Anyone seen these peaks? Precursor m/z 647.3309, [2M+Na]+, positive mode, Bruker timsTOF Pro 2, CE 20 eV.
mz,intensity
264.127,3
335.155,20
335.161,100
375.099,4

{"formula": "C16H20N6O"}
